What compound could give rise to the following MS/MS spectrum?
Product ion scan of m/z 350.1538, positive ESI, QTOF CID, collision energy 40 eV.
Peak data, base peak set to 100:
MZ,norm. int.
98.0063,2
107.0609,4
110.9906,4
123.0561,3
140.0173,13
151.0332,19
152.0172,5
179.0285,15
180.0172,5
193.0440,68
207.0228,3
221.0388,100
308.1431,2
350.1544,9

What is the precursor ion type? [M+H]+
What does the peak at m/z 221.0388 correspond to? C10H9N2O2S+
Chemical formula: C17H23N3O3S
What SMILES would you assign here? CCOCC1CCN(C(=O)c2sc(-c3c(C)noc3C)nc2C)C1
